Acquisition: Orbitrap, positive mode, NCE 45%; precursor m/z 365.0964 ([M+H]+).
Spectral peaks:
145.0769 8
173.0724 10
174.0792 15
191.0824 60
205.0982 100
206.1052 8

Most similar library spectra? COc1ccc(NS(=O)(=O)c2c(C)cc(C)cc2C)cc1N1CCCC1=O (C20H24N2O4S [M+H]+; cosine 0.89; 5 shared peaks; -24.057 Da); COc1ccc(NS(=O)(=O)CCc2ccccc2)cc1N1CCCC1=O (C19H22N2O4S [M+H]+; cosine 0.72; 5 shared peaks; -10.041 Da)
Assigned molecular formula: C17H17FN2O4S
Fragmentation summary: 206.1052 C11H14N2O2+; 174.0792 C10H10N2O+
In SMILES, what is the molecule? c1ccc(S(=O)(=O)Nc2ccc(OC)c(N3CCCC3=O)c2)c(F)c1
